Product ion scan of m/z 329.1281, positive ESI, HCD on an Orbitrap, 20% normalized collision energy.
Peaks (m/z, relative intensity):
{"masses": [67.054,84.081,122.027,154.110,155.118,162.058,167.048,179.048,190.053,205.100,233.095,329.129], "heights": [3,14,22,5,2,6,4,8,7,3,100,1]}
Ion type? [M+H]+
Neutral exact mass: 328.1205
Elemental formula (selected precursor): C13H21N4O4S+
MS2 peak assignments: 233.095 C9H17N2O3S+, 190.053 C7H12NO3S+, 179.048 C5H11N2O3S+, 122.027 C3H8NO2S+, 84.081 C5H10N+
Q: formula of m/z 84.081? C5H10N+
Neutral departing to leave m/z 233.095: C4H4N2O
Diagnostic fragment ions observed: 84.081 = tetrahydropyridinium (piperidine type)
Formula: C13H20N4O4S
Ring/double-bond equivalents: 6
Which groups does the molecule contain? amide; sulfonamide; piperidine
Enter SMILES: CN(CC(=O)N1CCCC(Oc2cccnn2)C1)S(C)(=O)=O
